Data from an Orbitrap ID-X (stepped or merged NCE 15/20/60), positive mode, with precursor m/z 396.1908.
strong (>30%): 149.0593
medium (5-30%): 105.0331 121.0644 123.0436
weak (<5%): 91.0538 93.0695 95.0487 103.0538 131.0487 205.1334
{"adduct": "[M+H]+", "formula": "C22H25N3O4", "smiles": "N(C(=O)NCc1ccc2c(c1)OCCO2)C1CCN(C(=O)c2ccccc2)CC1"}
